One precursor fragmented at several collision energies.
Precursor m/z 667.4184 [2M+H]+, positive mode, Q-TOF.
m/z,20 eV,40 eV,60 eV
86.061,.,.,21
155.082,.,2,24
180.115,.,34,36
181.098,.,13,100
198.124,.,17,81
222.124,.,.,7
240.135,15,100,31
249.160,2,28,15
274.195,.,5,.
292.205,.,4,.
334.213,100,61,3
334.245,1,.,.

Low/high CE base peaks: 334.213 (C18H28N3O3+) / 181.098 (C9H13N2O2+).
Q: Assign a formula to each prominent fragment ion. 334.213 C18H28N3O3+; 249.160 C14H21N2O2+; 240.135 C11H18N3O3+; 181.098 C9H13N2O2+; 180.115 C9H14N3O+; 155.082 C7H11N2O2+; 86.061 C4H8NO+. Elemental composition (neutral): C18H27N3O3. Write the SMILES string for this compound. CC(=O)N1CCN(C(=O)c2cc(C(C)C)on2)CC12CCCCC2.
